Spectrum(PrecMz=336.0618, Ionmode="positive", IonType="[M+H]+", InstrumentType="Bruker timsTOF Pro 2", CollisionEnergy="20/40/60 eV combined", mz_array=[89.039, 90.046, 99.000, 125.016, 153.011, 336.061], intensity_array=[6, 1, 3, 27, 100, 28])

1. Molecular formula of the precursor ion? C14H14ClF3NO3+
2. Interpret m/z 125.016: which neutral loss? C7H8F3NO3
3. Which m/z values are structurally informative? 125.016 = chlorobenzyl
4. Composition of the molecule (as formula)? C14H13ClF3NO3
5. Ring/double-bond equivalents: 7
6. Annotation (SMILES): Cc1ccc(C(=O)N2CCC(C(=O)O)(C(F)(F)F)C2)c(Cl)c1
